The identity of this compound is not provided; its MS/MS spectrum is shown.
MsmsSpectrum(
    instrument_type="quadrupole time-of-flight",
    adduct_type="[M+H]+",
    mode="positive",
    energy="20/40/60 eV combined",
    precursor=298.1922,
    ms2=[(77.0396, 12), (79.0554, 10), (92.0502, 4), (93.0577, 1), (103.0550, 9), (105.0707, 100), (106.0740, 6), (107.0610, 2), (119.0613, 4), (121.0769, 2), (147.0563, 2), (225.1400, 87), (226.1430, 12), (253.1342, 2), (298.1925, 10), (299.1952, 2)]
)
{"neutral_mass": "297.1841", "precursor_ion": "C18H24N3O+", "fragments": "225.1400 C15H17N2+, 119.0613 C7H7N2+, 105.0707 C8H9+, 103.0550 C8H7+, 92.0502 C6H6N+, 79.0554 C6H7+, 77.0396 C6H5+", "formula": "C18H23N3O", "groups": "amide; tertiary amine; benzene ring; pyridine", "smiles": "Cc1ccccc1CN(CC(=O)N(C)C)Cc1ccccn1"}
